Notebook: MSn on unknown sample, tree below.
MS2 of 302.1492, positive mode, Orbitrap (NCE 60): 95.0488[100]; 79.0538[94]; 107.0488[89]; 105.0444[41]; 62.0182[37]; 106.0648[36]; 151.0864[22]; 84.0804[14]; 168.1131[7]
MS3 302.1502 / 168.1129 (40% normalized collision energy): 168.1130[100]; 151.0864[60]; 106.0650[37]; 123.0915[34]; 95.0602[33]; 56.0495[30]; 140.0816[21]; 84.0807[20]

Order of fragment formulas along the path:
C16H20N3O3+, minus C8H6O2 gives C8H14N3O+
Question: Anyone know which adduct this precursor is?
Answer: [M+H]+
Question: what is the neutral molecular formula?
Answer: C16H19N3O3
Question: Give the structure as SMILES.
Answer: c1(C2CCN(C(=O)COc3ccccc3)CC2)cc(N)on1
Question: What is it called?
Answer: 1-[4-(5-AMINO-1,2-OXAZOL-3-YL)PIPERIDIN-1-YL]-2-PHENOXYETHAN-1-ONE
